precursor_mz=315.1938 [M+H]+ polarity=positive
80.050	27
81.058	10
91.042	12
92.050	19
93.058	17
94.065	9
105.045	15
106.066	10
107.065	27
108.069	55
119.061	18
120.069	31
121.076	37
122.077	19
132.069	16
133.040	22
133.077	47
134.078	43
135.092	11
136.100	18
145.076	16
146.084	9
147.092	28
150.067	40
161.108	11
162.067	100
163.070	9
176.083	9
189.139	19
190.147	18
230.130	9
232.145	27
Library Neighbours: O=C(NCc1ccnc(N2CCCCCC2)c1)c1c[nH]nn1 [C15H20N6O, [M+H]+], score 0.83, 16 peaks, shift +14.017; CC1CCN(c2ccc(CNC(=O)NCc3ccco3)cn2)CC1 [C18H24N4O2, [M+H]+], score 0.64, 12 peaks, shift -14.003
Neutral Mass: 314.1855
Candidate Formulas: C16H22N6O (+3.2 ppm), C12H27FN2O6 (+3.8 ppm), C16H30N2S2 (+4.7 ppm), C13H28F2N2O2S (+8.2 ppm); 22 CHNOPSFCl formulas within 10 ppm
Formula: C16H22N6O
Precursor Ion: C16H23N6O+
Smiles: Cc1n[nH]nc1C(=O)NCc1ccnc(N2CCCCCC2)c1
Instrument: Bruker timsTOF Pro 2
Collision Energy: 60 eV
Ccs: 179.9
